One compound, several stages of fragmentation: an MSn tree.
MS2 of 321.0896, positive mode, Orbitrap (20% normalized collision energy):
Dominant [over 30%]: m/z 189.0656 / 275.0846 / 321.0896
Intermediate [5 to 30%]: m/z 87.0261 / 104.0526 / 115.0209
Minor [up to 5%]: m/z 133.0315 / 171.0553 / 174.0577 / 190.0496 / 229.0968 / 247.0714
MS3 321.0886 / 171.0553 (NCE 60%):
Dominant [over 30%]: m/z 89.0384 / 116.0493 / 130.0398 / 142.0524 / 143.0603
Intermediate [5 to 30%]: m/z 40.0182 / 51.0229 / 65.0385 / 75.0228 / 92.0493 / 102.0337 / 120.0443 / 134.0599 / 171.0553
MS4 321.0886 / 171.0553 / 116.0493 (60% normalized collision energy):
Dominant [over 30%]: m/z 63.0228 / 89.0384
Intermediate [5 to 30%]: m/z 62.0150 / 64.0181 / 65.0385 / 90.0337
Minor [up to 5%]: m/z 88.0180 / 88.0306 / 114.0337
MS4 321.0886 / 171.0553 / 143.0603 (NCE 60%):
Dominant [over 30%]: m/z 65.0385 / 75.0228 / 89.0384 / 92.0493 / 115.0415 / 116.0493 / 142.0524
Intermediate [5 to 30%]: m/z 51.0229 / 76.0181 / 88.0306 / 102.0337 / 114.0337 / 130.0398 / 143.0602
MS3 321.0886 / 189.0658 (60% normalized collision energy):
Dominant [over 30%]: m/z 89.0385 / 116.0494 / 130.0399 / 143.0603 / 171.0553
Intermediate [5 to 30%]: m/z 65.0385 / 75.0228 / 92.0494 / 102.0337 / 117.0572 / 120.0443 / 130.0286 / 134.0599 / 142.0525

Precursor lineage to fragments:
C15H17N2O4S+, minus C5H10O3S gives C10H7N2O+, minus C2HNO gives C8H6N+
C15H17N2O4S+, minus C5H10O3S gives C10H7N2O+, minus CO gives C9H7N2+
C15H17N2O4S+, minus C5H8O2S gives C10H9N2O2+
State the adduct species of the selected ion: [M+H]+. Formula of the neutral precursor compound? C15H16N2O4S. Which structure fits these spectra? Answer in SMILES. CC1(C)SC(CN2C(=O)c3ccccc3C2=O)NC1C(=O)O.
